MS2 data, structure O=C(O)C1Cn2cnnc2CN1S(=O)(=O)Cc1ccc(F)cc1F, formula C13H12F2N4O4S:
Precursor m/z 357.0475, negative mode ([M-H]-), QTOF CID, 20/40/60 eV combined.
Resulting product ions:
<pre>
pk 123.067 20
pk 127.036 24
pk 164.051 37
pk 167.057 25
pk 190.998 33
pk 232.025 100
pk 313.059 31
pk 357.049 19
</pre>
CCS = 171.5
